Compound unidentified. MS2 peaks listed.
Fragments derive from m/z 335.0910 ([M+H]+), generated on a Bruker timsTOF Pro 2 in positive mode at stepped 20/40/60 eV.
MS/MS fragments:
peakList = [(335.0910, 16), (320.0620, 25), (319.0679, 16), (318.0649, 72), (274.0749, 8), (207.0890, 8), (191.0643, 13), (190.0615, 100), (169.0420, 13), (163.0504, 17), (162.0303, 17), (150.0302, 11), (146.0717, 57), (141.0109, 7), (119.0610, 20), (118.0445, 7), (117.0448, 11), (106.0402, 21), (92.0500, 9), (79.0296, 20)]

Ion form [M+H]+; neutral M computed as 335.0910 - 1.0073 = 334.0837.
Taking C15H15ClN4O3 from the 99 candidates at 10 ppm (+1.4 ppm error, RDBE 10).
Top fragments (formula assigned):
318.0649 C15H13ClN3O3+, loss of ammonia (H3N)
190.0615 C9H8N3O2+, loss of C6H8ClNO
169.0420 C9H10ClO+, loss of C6H6N4O2
163.0504 C8H7N2O2+, loss of C7H9ClN2O
162.0303 C7H4N3O2+, loss of C8H12ClNO
150.0302 C6H4N3O2+, loss of C9H12ClNO
146.0717 C8H8N3+, loss of C7H8ClNO3
106.0402 C5H4N3+, loss of C10H12ClNO3
79.0296 C4H3N2+, loss of C11H13ClN2O3
Fragment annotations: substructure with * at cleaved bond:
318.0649 *C(=O)c1nccnc1C(=O)NCC(C)Oc1ccc(Cl)cc1
190.0615 *C(=O)c1nccnc1C(=O)NCC(*)C
169.0420 *CC(C)Oc1ccc(Cl)cc1
162.0303 *CNC(=O)c1nccnc1C(*)=O
The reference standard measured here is N2-[(2S)-2-(4-chlorophenoxy)propyl]pyrazine-2,3-dicarboxamide, C15H15ClN4O3, CC(CNC(=O)c1nccnc1C(N)=O)Oc1ccc(Cl)cc1.
Some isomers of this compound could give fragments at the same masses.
